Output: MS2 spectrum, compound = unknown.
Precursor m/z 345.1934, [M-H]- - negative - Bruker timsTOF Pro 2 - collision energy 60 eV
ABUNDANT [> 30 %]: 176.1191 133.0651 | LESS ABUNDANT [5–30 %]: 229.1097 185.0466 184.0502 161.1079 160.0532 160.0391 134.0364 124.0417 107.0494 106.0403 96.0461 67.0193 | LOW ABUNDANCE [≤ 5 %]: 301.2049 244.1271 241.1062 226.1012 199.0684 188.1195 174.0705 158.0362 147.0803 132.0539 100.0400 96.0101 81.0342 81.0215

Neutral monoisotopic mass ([M-H]-): 345.1934 + 1.0073 = 346.2007 Da
10 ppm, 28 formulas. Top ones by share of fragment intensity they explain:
C18H26N4O3 +0.5 ppm, 97%
C16H31N2O4P -4.2 ppm, 95%
C11H23FN10O2 +5.0 ppm, 93%
Result: C18H26N4O3 explains the most MS/MS signal at +0.5 ppm, RDBE 8.
Top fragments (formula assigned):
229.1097 C12H13N4O-, loss of C6H12O2
185.0466 C9H5N4O-, loss of C9H20O2
176.1191 C10H14N3-, loss of C8H11NO3
160.0532 C8H6N3O-, loss of C10H19NO2
134.0364 C6H4N3O-, loss of C12H21NO2
Fragment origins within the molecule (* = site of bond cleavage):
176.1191 *Nc1ccc(N2CCCCC2)nc1
We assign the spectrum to methyl 3-{[6-(piperidin-1-yl)pyridin-3-yl]carbamoyl}piperidine-1-carboxylate, formula C18H26N4O3, SMILES COC(=O)N1CCCC(C(=O)Nc2ccc(N3CCCCC3)nc2)C1.
